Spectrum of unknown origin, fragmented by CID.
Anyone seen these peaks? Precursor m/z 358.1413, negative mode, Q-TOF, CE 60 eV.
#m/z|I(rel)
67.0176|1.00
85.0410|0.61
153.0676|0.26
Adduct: [M+HCOO]-
Formula: C17H19N3O3
Groups: amide; urea; benzene ring; furan
Smiles: O=C(NCCNC(=O)c1ccco1)NC1CCc2ccccc21
